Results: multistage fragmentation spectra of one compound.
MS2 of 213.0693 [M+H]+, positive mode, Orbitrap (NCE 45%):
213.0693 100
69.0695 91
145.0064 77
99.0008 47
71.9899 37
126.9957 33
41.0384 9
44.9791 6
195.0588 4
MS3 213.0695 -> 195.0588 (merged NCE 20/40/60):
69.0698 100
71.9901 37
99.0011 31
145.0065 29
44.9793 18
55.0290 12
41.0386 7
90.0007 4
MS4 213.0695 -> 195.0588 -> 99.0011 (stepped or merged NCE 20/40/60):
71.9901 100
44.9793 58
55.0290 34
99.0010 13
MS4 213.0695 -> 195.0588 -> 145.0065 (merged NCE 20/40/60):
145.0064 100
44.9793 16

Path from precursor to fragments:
C9H13N2O2S+ -(H2O)-> C9H11N2OS+ -(C6H8O)-> C3H3N2S+
1. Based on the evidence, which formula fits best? C9H12N2O2S
2. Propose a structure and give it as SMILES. n1c(C(=O)O)csc1NC1CCCC1
